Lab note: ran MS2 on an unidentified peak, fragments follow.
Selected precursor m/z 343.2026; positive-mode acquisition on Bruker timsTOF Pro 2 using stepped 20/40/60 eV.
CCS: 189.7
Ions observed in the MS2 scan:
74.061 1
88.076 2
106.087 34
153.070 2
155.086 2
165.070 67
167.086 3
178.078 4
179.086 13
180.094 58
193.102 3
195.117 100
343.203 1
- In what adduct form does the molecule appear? [M+H]+
- exact_mass_neutral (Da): 342.1943
- Fragment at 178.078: C14H10+
- What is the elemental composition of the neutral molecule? C20H26N2O3
- Can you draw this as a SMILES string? COCC(O)CNC(=O)NC(c1cccc(C)c1)c1cccc(C)c1
